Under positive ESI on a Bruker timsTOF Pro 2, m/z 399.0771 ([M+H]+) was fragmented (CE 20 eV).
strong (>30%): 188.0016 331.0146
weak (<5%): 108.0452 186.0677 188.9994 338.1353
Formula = C17H19ClN2O5S
Groups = amide; sulfonamide; benzene ring; furan; aryl chloride
Smiles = CNS(=O)(=O)c1cc(C(=O)Nc2cc(Cl)ccc2OCC2CCC2)co1
Name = N-[5-chloro-2-(cyclobutylmethoxy)phenyl]-5-(methylsulfamoyl)furan-3-carboxamide
